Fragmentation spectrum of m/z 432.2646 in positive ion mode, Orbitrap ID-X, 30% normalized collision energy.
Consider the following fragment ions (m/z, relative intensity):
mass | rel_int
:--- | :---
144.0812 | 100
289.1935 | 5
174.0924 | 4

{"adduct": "[M+H]+", "formula": "C27H33N3O2", "smiles": "CC(C)CCNC(=O)C1(C)CCc2ccccc2C(=O)N1CCc1c[nH]c2ccccc12"}
